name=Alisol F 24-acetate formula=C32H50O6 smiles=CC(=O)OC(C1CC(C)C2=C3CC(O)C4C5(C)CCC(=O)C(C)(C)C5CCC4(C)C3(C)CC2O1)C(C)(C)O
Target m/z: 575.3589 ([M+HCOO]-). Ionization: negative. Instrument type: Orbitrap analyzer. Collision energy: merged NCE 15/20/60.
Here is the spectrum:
strong (>30%): 44.998 [CHO2-] 135.044 [C8H7O2-] 287.056
medium (5-30%): 151.003 169.013 575.363
weak (<5%): 107.013 [C6H3O2-]
